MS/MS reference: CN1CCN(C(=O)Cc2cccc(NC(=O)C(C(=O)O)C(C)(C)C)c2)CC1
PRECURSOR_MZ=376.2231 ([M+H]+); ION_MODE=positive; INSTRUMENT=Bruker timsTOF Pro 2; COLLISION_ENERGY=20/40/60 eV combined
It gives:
m/z: 99.092,101.108,106.066,132.045,174.056,202.050,204.139,234.161,289.191,314.223,332.234,376.224
Relative intensity: 70,667,130,74,73,69,143,477,135,120,1000,731
ion: C5H11N2+,C5H13N2+,C7H8N+,C8H6NO+,C10H8NO2+,C11H8NO3+,C13H18NO+,C13H20N3O+,C17H25N2O2+,C19H28N3O+,C19H30N3O2+,C20H30N3O4+
CCS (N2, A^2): 187.5
